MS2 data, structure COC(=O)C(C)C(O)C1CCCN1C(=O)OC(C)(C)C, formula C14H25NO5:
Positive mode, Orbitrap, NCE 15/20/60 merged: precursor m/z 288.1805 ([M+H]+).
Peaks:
67.054 / 3 (C5H7+); 70.065 / 6 (C4H8N+); 82.065 / 4 (C5H8N+); 93.069 / 3 (C7H9+); 95.085 / 5 (C7H11+); 110.096 / 52 (C7H12N+); 138.091 / 14 (C8H12NO+); 156.102 / 3 (C8H14NO2+)
170.118 / 14 (C9H16NO2+); 188.128 / 100 (C9H18NO3+); 232.118 / 9 (C10H18NO5+)
